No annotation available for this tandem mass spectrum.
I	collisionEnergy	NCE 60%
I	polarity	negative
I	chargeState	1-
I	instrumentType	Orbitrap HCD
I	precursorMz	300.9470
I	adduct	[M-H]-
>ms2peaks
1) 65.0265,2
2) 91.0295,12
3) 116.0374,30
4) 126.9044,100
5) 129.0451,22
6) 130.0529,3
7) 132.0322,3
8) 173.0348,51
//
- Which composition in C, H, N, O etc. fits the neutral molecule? C9H7IN2O2
- What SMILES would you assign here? COC(=O)c1cc2[nH]ncc2cc1I
